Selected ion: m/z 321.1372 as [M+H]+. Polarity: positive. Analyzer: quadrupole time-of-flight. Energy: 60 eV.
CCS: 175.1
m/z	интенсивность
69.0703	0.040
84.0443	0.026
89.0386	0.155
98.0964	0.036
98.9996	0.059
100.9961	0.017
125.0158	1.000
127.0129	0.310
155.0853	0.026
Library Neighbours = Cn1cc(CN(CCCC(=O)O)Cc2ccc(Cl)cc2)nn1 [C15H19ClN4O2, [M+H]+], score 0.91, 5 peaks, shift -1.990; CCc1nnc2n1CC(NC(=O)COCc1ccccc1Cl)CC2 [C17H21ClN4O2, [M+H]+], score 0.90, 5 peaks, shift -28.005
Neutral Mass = 320.1292
Formula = C17H21ClN2O2
Diagnostic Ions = 125.0158 = chlorobenzyl
Name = N-[(2-chlorophenyl)methyl]-1-cyclopentyl-5-oxopyrrolidine-3-carboxamide
Smiles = O=C(NCc1ccccc1Cl)C1CC(=O)N(C2CCCC2)C1
